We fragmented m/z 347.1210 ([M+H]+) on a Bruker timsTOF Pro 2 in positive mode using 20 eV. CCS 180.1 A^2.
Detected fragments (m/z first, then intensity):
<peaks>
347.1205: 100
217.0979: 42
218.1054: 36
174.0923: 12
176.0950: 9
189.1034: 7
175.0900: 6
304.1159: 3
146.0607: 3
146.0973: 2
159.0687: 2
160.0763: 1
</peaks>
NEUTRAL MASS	346.1129
FORMULA	C18H16F2N2O3
SMILES	NC(=O)c1cccc2c1CCCN2C(=O)COc1ccc(F)cc1F
